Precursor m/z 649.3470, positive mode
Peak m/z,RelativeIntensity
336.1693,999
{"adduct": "[2M+Na]+", "formula": "C18H23N3O2", "precursor_ion": "C36H46N6NaO4+", "instrument": "Bruker timsTOF Pro 2", "collision_energy": "20 eV", "ccs": "258.1"}
